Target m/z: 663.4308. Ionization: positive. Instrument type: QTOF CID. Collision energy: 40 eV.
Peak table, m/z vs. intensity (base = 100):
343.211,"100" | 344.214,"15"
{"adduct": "[2M+Na]+", "neutral_mass": "320.2212", "formula": "C17H28N4O2"}
